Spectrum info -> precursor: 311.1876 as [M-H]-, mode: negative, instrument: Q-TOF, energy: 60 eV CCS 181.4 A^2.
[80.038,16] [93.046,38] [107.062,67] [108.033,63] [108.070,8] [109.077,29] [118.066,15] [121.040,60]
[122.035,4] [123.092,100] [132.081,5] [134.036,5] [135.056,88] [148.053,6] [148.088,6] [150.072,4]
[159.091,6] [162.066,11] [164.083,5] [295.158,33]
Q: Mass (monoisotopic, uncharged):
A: 312.1950
Q: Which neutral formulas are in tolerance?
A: C18H24N4O (-0.4 ppm), C10H28N6O3S (+1.7 ppm), C11H21FN10 (+4.5 ppm), C15H30F2O2S (+4.5 ppm), C17H29ClN2O (-6.3 ppm); 21 CHNOPSFCl formulas within 10 ppm
Q: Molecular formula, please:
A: C18H24N4O
Q: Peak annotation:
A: 135.056 C7H7N2O-; 123.092 C7H11N2-; 121.040 C6H5N2O-; 108.033 C5H4N2O-; 107.062 C6H7N2-
Q: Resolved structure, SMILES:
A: C1CCC(c2ccccn2)CN1C(=O)c1c[nH]nc1C(C)(C)C
Q: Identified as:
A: 2-[1-(3-tert-butyl-1H-pyrazole-4-carbonyl)piperidin-3-yl]pyridine
